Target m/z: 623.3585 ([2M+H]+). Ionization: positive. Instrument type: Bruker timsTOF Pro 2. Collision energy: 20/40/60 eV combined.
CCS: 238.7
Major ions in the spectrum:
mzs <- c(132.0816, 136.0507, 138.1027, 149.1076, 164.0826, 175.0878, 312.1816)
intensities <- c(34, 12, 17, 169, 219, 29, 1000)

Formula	C17H21N5O
Smiles	n1c(C2CC2)c(NC(=O)N2CCCC2c2cccnc2)cn1C
